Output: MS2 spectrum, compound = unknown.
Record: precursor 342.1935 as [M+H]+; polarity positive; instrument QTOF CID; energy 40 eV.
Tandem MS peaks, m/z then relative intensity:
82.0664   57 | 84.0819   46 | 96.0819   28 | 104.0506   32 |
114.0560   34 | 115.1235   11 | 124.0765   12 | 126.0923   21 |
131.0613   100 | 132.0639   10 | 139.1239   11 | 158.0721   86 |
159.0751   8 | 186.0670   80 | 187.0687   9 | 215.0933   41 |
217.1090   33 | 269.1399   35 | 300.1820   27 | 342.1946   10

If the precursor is [M+H]+, then M = 342.1935 - 1.0073 = 341.1862 Da.
We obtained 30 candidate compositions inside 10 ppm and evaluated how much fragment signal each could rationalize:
C16H28N3O3P -1.8 ppm, 32%
C18H23N5O2 +3.1 ppm, 52%
C10H27N7O4S +5.0 ppm, 35%
C13H21F2N9 -7.5 ppm, 35%
Checked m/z 126.0923 again - fits C7H12NO+ under C18H23N5O2, nothing fits under C13H21F2N9.
Since C18H23N5O2 explains more fragment intensity than any rival, it was chosen (+3.1 ppm, RDBE 10).
Sub-formulas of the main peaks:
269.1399 C15H17N4O+, loss of C3H7NO
217.1090 C11H13N4O+, loss of C7H11NO
215.0933 C11H11N4O+, loss of C7H13NO
186.0670 C10H8N3O+, loss of C8H16N2O
158.0721 C9H8N3+, loss of C9H16N2O2
131.0613 C8H7N2+, loss of C10H17N3O2
104.0506 C7H6N+, loss of C11H18N4O2
84.0819 C5H10N+, loss of C13H14N4O2; tetrahydropyridinium (piperidine type)
82.0664 C5H8N+, loss of C13H16N4O2
Solution: N-methyl-N-{1-[2-(3-phenyl-1H-1,2,4-triazol-1-yl)acetyl]piperidin-4-yl}acetamide (C18H23N5O2), SMILES CC(=O)N(C)C1CCN(C(=O)Cn2cnc(-c3ccccc3)n2)CC1.
